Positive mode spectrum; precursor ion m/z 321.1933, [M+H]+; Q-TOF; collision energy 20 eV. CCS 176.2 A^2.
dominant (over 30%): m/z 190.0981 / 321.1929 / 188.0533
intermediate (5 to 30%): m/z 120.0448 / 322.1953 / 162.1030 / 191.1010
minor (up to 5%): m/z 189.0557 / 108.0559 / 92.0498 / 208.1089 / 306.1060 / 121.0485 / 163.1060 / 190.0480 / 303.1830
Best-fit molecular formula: C16H24N4O3
Fragment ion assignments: 190.0981 C10H12N3O+; 162.1030 C9H12N3+; 120.0448 C7H6NO+; 108.0559 C5H6N3+
In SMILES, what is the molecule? C1(C(=O)NC(CC(C)C)C(=O)O)CCN(c2cnccn2)CC1
